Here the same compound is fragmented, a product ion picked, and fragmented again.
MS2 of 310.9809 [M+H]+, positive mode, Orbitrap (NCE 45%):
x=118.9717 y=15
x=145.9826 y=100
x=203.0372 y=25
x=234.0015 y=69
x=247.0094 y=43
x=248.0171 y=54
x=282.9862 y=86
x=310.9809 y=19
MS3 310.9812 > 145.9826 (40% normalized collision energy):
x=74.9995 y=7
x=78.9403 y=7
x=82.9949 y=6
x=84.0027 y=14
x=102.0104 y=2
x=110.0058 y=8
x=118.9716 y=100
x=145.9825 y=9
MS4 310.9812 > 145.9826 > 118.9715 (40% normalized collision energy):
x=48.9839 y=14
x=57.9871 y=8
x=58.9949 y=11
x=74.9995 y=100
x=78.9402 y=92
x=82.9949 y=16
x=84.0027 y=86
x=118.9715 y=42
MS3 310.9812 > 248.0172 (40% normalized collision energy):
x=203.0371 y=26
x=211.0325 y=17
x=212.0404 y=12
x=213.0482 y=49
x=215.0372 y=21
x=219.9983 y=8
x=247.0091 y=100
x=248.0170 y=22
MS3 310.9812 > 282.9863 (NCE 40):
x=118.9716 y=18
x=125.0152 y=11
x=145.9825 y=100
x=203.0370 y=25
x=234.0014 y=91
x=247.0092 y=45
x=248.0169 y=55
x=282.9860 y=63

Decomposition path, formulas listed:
C13H9Cl2N2OS+ -(C8H4ClNO)-> C5H5ClNS+ -(CHN)-> C4H4ClS+
C13H9Cl2N2OS+ -(CClO)-> C12H9ClN2S+
C13H9Cl2N2OS+ -(CO)-> C12H9Cl2N2S+
Top-ranked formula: C13H8Cl2N2OS
Translate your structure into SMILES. O=C1CN=C(c2ccccc2Cl)c2cc(Cl)sc2N1
